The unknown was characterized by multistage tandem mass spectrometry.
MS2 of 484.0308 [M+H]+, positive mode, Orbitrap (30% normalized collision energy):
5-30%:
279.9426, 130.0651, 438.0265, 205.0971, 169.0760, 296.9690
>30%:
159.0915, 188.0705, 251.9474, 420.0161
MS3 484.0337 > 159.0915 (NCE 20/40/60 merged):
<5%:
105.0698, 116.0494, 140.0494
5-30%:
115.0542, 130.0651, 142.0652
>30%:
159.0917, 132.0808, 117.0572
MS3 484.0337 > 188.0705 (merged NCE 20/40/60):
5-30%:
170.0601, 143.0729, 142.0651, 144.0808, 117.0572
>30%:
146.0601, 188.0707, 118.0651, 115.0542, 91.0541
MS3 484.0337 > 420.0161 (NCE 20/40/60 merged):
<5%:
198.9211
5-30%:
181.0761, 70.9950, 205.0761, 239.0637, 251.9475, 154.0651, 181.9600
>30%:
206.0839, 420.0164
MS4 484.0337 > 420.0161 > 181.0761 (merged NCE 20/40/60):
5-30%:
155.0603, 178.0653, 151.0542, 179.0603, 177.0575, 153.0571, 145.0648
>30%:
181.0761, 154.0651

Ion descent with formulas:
C22H19BrN3O3S+ -(C12H8BrNO3S)-> C10H11N2+
C22H19BrN3O3S+ -(C11H9BrN2OS)-> C11H10NO2+
C22H19BrN3O3S+ -(CH4O3)-> C21H15BrN3S+ -(C9H6BrNS)-> C12H9N2+
1. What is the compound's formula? C22H18BrN3O3S
2. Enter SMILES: O=C(Cc1csc(-c2cccc(Br)c2)n1)NC(Cc1c[nH]c2ccccc12)C(=O)O
